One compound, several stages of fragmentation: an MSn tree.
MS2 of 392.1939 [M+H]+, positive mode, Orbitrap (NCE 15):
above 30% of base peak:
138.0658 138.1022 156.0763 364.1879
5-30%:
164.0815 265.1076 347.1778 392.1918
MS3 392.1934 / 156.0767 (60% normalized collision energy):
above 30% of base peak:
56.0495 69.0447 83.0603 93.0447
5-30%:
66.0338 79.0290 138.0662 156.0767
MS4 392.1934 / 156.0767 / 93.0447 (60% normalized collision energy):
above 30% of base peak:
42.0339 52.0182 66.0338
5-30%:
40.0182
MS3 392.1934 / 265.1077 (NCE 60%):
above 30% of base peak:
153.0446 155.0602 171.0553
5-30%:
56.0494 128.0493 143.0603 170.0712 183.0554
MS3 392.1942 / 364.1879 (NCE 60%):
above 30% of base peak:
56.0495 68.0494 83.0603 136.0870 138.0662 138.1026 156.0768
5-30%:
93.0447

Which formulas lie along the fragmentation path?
C19H22N9O+, minus C4H9N5 gives C15H13N4O+
C19H22N9O+, minus N2 gives C19H22N7O+
{"formula": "C19H21N9O", "smiles": "CC1=C(C(=O)Nc2cccc(-c3n[nH]c(C4CC4)n3)c2)C(C)n2nnnc2N1C"}
